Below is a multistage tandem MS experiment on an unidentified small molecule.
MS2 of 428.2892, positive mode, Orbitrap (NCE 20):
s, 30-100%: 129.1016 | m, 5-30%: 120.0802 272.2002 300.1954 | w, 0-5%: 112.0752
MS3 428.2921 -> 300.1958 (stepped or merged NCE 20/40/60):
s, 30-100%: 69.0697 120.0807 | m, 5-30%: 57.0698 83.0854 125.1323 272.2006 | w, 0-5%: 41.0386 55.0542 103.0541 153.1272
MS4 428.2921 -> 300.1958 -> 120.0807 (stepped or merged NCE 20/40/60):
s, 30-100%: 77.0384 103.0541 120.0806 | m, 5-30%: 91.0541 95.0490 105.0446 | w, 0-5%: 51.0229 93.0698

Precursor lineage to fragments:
C25H38N3O3+ -(C6H12N2O)-> C19H26NO2+ -(C11H16O2)-> C8H10N+
Anyone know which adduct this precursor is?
[M+H]+
Which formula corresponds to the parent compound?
C25H37N3O3
Superclass/class:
Organic acids and derivatives / Carboxylic acids and derivatives
Any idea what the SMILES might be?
N(C(=O)C1CCC(C(C)C)CC1)C(Cc1ccccc1)C(=O)N1CCC(C(N)=O)CC1
